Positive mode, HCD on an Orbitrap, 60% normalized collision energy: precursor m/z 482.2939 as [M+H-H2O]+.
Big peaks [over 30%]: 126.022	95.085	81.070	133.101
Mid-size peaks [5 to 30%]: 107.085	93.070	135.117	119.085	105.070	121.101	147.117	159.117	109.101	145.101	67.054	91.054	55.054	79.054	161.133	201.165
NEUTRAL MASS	499.2968
PRECURSOR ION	C26H44NO5S+
FRAGMENTS	135.117 C10H15+; 133.101 C10H13+; 126.022 C2H8NO3S+; 119.085 C9H11+; 107.085 C8H11+; 95.085 C7H11+; 93.070 C7H9+; 81.070 C6H9+
FORMULA	C26H45NO6S
RDBE	5
CLASS	Lipids and lipid-like molecules > Steroids and steroid derivatives > Bile acids, alcohols and derivatives
NP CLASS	Terpenoids / Steroids / Cholane steroids
GROUPS	amide; alcohol; sulfonic acid; steroid-type tetracycle
SMILES	CC(CCC(=O)NCCS(=O)(=O)O)C1CCC2C3C(O)CC4CC(O)CCC4(C)C3CCC12C
